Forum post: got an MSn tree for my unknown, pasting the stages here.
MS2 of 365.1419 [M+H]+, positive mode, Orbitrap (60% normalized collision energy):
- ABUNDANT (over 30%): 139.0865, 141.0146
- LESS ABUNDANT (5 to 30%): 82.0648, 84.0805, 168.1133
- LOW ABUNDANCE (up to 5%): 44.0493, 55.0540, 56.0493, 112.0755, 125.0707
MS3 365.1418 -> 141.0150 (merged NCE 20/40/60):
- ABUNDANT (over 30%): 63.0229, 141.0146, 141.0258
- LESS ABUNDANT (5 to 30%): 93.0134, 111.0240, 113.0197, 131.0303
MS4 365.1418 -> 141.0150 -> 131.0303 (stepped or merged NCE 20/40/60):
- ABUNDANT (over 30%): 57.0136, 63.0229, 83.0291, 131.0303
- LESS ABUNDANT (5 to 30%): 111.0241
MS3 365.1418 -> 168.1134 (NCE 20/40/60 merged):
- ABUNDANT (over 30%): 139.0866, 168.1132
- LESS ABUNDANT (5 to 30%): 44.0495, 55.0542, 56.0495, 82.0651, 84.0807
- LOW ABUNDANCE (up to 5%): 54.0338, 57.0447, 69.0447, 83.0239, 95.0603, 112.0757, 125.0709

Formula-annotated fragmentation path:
C17H19F2N4O3+ -(C10H16N4O2)-> C7H3F2O+
C17H19F2N4O3+ -(C9H5F2NO2)-> C8H14N3O+
1. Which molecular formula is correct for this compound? C17H18F2N4O3
2. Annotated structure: Cc1noc(C2CCCN(C(=O)CNC(=O)c3ccc(F)c(F)c3)C2)n1
